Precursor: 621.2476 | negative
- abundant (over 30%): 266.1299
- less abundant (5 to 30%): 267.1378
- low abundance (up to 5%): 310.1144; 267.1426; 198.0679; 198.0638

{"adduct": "[2M-H]-", "neutral_mass": "311.1270", "formula": "C17H17N3O3", "fragments": "266.1299 C16H16N3O-", "smiles": "C1CC12CC2C(=O)NCc1cccc(-n2ccc(C(=O)O)n2)c1", "instrument": "Bruker timsTOF Pro 2", "collision_energy": "40 eV", "ccs": "243.3"}
